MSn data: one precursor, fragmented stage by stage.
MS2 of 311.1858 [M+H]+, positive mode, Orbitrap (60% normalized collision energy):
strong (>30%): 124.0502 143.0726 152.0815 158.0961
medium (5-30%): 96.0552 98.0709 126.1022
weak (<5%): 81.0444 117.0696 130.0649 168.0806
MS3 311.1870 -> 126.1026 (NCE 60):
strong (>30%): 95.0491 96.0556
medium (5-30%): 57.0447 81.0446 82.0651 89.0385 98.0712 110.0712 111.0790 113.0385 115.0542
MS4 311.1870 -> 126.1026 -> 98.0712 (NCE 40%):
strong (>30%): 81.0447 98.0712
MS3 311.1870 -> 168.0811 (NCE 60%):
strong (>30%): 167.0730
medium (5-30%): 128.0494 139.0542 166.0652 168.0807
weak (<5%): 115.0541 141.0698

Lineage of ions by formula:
C18H23N4O+ -(C12H11NO)-> C6H12N3+ -(C2H4)-> C4H8N3+
C18H23N4O+ -(C6H13N3O)-> C12H10N+
Which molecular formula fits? C18H22N4O. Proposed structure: CCc1cc(NC(=O)C(C)c2cn(C)c3ccccc23)n(C)n1. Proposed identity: N-(3-ethyl-1-methyl-1H-pyrazol-5-yl)-2-(1-methyl-1H-indol-3-yl)propanamide.
